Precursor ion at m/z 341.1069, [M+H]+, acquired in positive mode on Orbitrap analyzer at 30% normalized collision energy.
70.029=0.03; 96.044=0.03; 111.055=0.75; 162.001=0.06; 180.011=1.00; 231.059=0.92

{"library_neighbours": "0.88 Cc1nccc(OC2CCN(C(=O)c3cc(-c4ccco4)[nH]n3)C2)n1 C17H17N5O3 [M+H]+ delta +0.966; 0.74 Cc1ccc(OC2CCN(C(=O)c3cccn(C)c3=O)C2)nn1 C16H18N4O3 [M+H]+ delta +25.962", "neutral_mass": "340.0994", "formula": "C17H16N4O2S", "groups": "amide, benzene ring, pyrrolidine, thiazole, pyrimidine", "smiles": "c12ccccc1sc(C(=O)N1CCC(Oc3ccnc(C)n3)C1)n2"}
